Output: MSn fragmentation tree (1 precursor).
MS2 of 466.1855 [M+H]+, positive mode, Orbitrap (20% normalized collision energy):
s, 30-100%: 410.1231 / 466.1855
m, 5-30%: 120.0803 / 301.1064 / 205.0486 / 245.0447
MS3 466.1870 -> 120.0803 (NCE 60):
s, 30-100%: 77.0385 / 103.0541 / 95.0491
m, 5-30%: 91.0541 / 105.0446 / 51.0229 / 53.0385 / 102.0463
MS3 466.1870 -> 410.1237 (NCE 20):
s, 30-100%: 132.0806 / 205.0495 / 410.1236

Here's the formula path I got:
C26H28NO7+ -(C18H18O7)-> C8H10N+
C26H28NO7+ -(C4H8)-> C22H20NO7+
FORMULA	C26H27NO7
SMILES	Cc1cc(=O)oc2c3c(cc(OCC(=O)NC(Cc4ccccc4)C(=O)O)c12)OC(C)(C)CC3
